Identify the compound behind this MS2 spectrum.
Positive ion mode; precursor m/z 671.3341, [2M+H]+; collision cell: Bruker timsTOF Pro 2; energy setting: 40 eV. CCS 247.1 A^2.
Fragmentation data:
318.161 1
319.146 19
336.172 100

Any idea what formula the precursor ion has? C34H45F2N6O6+
Formula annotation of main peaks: 336.172 C17H23FN3O3+; 319.146 C17H20FN2O3+
MolecularFormula: C17H22FN3O3
Number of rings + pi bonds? 8
Structure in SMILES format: NC(=O)C1CCOC1CC1CCN(C(=O)c2cncc(F)c2)CC1
